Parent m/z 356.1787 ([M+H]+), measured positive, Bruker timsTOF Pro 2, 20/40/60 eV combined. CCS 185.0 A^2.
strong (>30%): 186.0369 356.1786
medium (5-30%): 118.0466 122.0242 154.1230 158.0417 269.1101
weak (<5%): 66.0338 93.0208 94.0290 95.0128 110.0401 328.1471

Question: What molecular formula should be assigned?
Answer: C17H23F2N3O3
Question: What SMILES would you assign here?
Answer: CC1C(N2CCOCC2)CCN1C(=O)c1ccc(OCC(F)F)nc1
Question: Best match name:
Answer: 4-[(2R,3R)-1-[6-(2,2-difluoroethoxy)pyridine-3-carbonyl]-2-methylpyrrolidin-3-yl]morpholine
